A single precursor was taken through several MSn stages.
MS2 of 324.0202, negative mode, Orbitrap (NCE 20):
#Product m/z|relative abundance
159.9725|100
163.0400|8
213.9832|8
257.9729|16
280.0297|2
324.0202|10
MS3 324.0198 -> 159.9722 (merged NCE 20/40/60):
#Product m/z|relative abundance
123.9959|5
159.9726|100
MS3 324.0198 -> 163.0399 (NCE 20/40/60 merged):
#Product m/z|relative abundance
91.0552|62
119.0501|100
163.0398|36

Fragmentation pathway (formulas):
C15H12Cl2NO3- -(C9H8O3)-> C6H4Cl2N-
C15H12Cl2NO3- -(C6H5Cl2N)-> C9H7O3-
Which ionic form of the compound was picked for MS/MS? [M-H]-
Which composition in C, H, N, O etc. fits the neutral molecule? C15H13Cl2NO3
2D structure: O=C(O)C1C2C=CC(C2)C1C(=O)Nc1ccc(Cl)c(Cl)c1
